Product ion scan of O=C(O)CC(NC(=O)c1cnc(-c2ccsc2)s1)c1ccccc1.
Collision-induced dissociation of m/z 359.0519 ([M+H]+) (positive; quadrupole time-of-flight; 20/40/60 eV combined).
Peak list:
<pre>
79.0550[4];
106.0657[2];
107.0497[5];
110.0065[4];
124.0219[3];
126.9674[6];
132.0451[2];
136.0221[4];
165.9785[4];
166.9855[2];
167.9942[75];
193.9734[5];
210.9998[28];
220.9840[4];
236.9794[3];
257.0331[5];
299.0313[17];
359.0524[100]
</pre>
CCS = 189.1
